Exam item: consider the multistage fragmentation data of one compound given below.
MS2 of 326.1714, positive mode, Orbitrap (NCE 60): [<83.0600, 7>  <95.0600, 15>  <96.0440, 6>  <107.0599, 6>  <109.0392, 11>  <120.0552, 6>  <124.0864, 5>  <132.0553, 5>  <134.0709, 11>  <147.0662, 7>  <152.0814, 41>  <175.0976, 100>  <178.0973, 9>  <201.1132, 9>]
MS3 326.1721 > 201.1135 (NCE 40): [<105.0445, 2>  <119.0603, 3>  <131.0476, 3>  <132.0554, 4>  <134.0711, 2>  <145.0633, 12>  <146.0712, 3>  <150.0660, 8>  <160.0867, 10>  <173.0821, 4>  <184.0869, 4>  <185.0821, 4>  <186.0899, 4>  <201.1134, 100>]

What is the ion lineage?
C16H20N7O+ -(C5H7N3O)-> C11H13N4+
Which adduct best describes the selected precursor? [M+H]+. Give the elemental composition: C16H19N7O. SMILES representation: COc1ccnc(N2CCN(c3nccn4nc(C)cc34)CC2)n1.
